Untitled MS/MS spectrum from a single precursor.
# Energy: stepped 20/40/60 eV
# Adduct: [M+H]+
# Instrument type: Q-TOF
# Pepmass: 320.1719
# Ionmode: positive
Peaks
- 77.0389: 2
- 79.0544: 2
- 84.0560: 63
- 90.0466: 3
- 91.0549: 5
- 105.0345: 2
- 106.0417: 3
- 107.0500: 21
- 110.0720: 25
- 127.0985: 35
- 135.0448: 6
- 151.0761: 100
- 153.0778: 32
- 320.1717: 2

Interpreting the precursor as [M+H]+ gives M = 320.1719 - 1.0073, i.e. 319.1646 Da.
Within 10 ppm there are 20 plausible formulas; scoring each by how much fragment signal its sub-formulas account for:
C15H21N5O3 +0.6 ppm, 100%
C12H22FN5O4 -3.0 ppm, 100%
C10H22ClN9O +3.3 ppm, 99%
C9H22N9O2P +3.8 ppm, 100%
C15H26FNO3S +9.0 ppm, 100%
Result: C15H21N5O3 (+0.6 ppm, RDBE 8). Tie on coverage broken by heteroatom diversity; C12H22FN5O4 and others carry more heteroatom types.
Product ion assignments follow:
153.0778 C6H9N4O+, loss of C9H13NO2
151.0761 C9H11O2+, loss of C6H11N5O
127.0985 C5H11N4+, loss of C10H11NO3
110.0720 C5H8N3+, loss of C10H14N2O3
84.0560 C3H6N3+, loss of C12H16N2O3
The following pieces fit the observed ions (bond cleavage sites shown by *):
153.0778 *C(=O)NC(C)c1nncn1C
151.0761 *Cc1ccc(OC)c(OC)c1
127.0985 *NC(C)c1nncn1C
110.0720 *C(C)c1nncn1C
Result: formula C15H21N5O3, SMILES COc1ccc(CNC(=O)NC(C)c2nncn2C)cc1OC
